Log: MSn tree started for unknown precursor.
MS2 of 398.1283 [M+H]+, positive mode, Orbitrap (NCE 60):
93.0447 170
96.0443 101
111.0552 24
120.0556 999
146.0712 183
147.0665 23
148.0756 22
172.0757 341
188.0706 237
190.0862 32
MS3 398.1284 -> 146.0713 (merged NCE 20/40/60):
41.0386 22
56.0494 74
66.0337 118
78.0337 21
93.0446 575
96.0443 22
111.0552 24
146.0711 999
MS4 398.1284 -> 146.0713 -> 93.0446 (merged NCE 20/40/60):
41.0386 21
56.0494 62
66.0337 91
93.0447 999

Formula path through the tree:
C19H20N5O3S+ -(C11H12N2O3S)-> C8H8N3+ -(C3H3N)-> C5H5N2+
- Molecular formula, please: C19H19N5O3S
- Give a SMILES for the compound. CC(NS(=O)(=O)c1cc2c3c(c1)CC(=O)N3CCC2)c1nnc2ccccn12
